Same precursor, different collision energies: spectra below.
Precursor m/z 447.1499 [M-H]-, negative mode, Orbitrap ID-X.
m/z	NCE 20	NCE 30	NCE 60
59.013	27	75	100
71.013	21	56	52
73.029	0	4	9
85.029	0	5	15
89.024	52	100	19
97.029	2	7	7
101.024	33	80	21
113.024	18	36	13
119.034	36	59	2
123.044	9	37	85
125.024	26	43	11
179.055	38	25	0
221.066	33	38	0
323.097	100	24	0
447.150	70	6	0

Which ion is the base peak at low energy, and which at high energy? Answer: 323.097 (C12H19O10-) and 59.013 (C2H3O2-), respectively.
Q: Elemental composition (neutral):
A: C19H28O12
Q: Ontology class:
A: Organooxygen compounds
Q: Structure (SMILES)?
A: Cc1cc(O)cc(OC2OC(COC3OC(CO)C(O)C(O)C3O)C(O)C(O)C2O)c1
Q: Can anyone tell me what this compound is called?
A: Orcinol gentiobioside
